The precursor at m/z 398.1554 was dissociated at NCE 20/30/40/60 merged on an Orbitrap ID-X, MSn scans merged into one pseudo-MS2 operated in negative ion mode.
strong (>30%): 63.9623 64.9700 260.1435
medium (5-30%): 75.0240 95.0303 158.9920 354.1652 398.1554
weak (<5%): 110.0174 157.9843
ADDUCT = [M-H]-
FORMULA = C18H26FN3O4S
SMILES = CN1CCCCC1CN1CCN(S(=O)(=O)c2cc(F)cc(C(=O)O)c2)CC1
NAME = 3-fluoro-5-({4-[(1-methylpiperidin-2-yl)methyl]piperazin-1-yl}sulfonyl)benzoic acid
